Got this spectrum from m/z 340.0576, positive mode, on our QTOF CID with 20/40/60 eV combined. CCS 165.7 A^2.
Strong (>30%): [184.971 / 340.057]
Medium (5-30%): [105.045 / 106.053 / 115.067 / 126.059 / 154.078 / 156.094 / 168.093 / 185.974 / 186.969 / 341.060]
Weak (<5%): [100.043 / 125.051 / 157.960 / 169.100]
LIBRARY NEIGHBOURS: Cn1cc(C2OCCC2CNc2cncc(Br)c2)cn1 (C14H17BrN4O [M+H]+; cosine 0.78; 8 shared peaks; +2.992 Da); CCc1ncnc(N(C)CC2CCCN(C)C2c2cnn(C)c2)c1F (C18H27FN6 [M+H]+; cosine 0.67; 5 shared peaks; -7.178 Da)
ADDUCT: [M+H]+
FORMULA: C13H15BrFN5
FRAGMENTS: 184.971 C6H6BrN2+, 168.093 C8H11FN3+, 156.094 C7H11FN3+, 154.078 C7H9FN3+, 105.045 C6H5N2+
SMILES: Cc1nc(C)c(F)c(N(C)CCc2ncc(Br)cn2)n1
